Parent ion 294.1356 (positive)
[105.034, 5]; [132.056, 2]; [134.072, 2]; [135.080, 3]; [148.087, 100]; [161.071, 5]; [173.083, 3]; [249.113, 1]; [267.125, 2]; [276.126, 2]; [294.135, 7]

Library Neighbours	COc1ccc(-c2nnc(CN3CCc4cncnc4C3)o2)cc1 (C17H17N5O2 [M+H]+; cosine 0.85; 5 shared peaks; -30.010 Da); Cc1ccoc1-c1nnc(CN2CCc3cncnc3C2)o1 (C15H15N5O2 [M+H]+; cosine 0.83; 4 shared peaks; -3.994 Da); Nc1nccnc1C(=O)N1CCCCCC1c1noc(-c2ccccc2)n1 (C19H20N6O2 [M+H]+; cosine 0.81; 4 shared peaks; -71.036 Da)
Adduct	[M+H]+
Neutral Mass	293.1277
Formula	C16H15N5O
Precursor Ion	C16H16N5O+
Fragments	161.071 C9H9N2O+, 148.087 C8H10N3+
Rdbe	12
Smiles	c1ccc(-c2nc(CN3CCc4cncnc4C3)no2)cc1
Instrument	Bruker timsTOF Pro 2
Collision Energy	20 eV
Ccs	172.3
